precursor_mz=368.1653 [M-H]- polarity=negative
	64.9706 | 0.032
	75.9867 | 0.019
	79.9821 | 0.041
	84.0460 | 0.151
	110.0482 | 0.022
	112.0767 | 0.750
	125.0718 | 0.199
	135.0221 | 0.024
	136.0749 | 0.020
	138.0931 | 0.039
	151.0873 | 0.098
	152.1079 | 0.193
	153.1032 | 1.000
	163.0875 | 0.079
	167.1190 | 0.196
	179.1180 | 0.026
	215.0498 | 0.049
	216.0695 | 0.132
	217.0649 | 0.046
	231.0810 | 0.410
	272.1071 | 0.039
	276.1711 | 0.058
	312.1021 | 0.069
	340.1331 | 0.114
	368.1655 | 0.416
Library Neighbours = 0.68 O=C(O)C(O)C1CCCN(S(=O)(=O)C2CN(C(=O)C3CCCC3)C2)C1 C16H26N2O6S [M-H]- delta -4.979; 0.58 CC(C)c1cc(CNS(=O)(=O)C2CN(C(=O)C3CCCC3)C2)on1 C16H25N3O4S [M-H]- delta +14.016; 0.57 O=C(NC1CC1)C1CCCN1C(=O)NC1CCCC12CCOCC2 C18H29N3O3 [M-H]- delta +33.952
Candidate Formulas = C17H33ClFNS2 (-0.3 ppm), C17H27N3O4S (+0.9 ppm), C20H23F4NO (+2.7 ppm), C18H28FN3S2 (+4.6 ppm), C14H29Cl2N5O2 (+7.4 ppm); 60 CHNOPSFCl formulas within 10 ppm
Formula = C17H27N3O4S
Precursor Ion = C17H26N3O4S-
Smiles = O=C1CCC(NS(=O)(=O)C2CN(C(=O)C3CCCC3)C2)C2(CCC2)N1
Instrument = Bruker timsTOF Pro 2
Collision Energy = 40 eV
Ccs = 191.9
